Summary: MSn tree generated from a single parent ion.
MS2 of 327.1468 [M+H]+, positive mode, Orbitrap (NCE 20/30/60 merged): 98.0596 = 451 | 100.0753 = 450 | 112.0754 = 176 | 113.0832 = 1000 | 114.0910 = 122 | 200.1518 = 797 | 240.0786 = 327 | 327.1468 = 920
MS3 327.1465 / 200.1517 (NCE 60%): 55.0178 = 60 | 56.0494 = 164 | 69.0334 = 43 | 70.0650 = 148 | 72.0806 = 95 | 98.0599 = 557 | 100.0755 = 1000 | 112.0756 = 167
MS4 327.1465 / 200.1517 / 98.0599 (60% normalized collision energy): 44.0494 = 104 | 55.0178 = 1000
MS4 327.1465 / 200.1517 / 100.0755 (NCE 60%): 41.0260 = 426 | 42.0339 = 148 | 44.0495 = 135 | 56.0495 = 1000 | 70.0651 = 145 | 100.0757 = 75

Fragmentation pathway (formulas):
C16H24ClN2O3+, minus C6H4ClO gives C10H20N2O2+, minus C5H12NO gives C5H8NO+
C16H24ClN2O3+, minus C6H4ClO gives C10H20N2O2+, minus C5H10NO gives C5H10NO+
1. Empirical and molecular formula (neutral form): C16H23ClN2O3
2. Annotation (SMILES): CC(C)(Oc1ccc(Cl)cc1)C(=O)NCCN1CCOCC1
3. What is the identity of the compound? 2-(4-chlorophenoxy)-2-methyl-N-(2-morpholin-4-ylethyl)propanamide
